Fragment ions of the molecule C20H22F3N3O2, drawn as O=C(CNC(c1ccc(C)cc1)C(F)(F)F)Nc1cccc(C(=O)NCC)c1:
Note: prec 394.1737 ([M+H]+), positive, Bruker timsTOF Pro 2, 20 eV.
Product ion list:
165.1029(1.00)
173.0577(0.51)
222.1241(0.49)
394.1732(0.22)
202.0844(0.15)
349.1156(0.10)
177.0665(0.10)
337.1516(0.02)
